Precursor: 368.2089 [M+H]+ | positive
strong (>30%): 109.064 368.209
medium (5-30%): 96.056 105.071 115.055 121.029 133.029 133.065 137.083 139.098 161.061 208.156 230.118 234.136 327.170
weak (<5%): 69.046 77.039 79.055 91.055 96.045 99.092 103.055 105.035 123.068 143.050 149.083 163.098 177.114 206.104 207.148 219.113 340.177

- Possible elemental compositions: C11H27FN9O2P (+1.9 ppm), C20H25N5O2 (+2.2 ppm), C12H26F5N5O2 (+2.6 ppm), C16H30FNO7 (+2.7 ppm), C17H31F2NO3S (+6.4 ppm); 34 CHNOPSFCl formulas within 10 ppm
- Candidate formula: C20H25N5O2
- Major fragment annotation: 161.061 C10H9O2+; 133.029 C8H5O2+; 109.064 C7H9O+
- What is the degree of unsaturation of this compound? 11
- Output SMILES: C=CCOc1ccccc1C(=O)N1CCC(N(C)Cc2nccc(N)n2)C1
- Which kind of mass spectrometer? Bruker timsTOF Pro 2
- Collision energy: stepped 20/40/60 eV
- Collision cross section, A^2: 183.1
